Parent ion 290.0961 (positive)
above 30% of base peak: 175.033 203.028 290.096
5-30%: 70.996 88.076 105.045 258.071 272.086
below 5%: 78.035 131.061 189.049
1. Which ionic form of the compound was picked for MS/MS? [M+H-CH3OH]+
2. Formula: C15H19N3O3S
3. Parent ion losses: H2O (water) to 272.086; CH4O (methanol) to 258.071
4. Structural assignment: COC(OC)C(C)NC(=O)Cc1csc(-c2ccccn2)n1
5. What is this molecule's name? N-(1,1-dimethoxypropan-2-yl)-2-[2-(pyridin-2-yl)-1,3-thiazol-4-yl]acetamide
6. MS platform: Bruker timsTOF Pro 2
7. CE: 20/40/60 eV combined
8. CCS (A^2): 178.3
